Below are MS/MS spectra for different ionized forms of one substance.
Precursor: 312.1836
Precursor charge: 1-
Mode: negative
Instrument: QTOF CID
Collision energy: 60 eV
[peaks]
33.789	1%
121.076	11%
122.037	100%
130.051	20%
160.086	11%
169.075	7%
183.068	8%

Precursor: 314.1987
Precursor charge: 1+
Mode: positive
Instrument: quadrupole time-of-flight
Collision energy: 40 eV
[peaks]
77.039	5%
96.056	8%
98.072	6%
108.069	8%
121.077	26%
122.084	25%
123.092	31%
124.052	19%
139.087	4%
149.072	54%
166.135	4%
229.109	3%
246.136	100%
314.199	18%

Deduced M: 313.1909 from 312.1836 as [M-H]-; 313.1914 from 314.1987 as [M+H]+.
{"formula": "C17H23N5O", "fragments": "from the [M+H]+ precursor, 246.136 C12H16N5O+; 149.072 C8H9N2O+; 123.092 C7H11N2+; 122.084 C7H10N2+; 121.077 C7H9N2+", "smiles": "c1(C)c(NC(=O)c2cc(C)nnc2CC)cnn1C1CCCC1"}
